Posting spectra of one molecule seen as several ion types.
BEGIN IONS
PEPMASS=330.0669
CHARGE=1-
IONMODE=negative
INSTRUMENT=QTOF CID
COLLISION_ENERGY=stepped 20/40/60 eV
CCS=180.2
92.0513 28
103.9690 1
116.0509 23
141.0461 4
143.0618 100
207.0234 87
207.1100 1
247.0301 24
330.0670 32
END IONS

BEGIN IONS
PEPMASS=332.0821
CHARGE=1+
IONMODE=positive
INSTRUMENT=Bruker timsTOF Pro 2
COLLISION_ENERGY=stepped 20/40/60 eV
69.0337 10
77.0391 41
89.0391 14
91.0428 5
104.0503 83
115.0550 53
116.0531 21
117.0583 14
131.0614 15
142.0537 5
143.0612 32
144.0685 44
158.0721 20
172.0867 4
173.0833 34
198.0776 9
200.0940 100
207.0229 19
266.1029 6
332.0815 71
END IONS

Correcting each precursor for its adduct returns 331.0742 from 330.0669 as [M-H]-; 331.0748 from 332.0821 as [M+H]+.
Elemental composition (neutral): C14H13N5O3S
Assign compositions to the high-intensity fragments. from the [M-H]- precursor, 207.0234 C9H7N2O2S-, 143.0618 C9H7N2-, 141.0461 C9H5N2-
Elucidated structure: O=S(=O)(Nc1noc(C2CC2)n1)c1cnn(-c2ccccc2)c1
